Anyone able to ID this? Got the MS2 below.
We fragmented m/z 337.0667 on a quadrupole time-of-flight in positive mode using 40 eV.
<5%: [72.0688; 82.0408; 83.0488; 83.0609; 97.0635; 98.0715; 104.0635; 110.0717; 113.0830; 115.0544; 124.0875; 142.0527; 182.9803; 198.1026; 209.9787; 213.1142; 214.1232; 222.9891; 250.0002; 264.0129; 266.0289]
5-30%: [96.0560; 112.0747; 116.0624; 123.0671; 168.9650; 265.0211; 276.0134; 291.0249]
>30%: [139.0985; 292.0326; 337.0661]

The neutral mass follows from [M+H]+ as 337.0667 - 1.0073 = 336.0594 Da.
Allowing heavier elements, C14H17BrN4O fits at +2.5 ppm (RDBE 8).
Peak-by-peak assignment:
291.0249 C12H12BrN4+, loss of C2H6O
276.0134 C12H11BrN3+, loss of C2H7NO
168.9650 C7H6Br+, loss of C7H12N4O
139.0985 C6H11N4+, loss of C8H7BrO
123.0671 C5H7N4+, loss of C9H11BrO
116.0624 C9H8+, loss of C5H10BrN4O
110.0717 C5H8N3+, loss of C9H10BrNO
96.0560 C4H6N3+, loss of C10H12BrNO
Interpreted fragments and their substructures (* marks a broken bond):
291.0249 *C(CN(*)c1nnc(C)n1C)c1ccc(Br)cc1
168.9650 *C(*)c1ccc(Br)cc1
96.0560 *c1nnc(C)n1C
Candidate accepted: Cc1nnc(N2CCOC(c3ccc(Br)cc3)C2)n1C, C14H17BrN4O.
